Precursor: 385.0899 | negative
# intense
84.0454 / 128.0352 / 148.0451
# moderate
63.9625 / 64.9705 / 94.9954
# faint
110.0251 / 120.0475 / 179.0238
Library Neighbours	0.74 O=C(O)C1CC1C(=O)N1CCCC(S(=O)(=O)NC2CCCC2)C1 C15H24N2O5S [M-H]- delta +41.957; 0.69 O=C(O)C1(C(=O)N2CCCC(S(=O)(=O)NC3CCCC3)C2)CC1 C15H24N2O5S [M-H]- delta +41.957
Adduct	[M-H]-
Neutral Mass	386.0970
Formula	C16H22N2O5S2
Fragments	148.0451 C5H10NO2S-; 128.0352 C5H6NO3-; 94.9954 C5H3S-; 84.0454 C4H6NO-; 64.9705 HO2S-
Rdbe	7
Smiles	O=C(O)C1CC1C(=O)NCCc1ccc(S(=O)(=O)N2CCCCC2)s1
Instrument	Bruker timsTOF Pro 2
Collision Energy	60 eV
Ccs	179.8
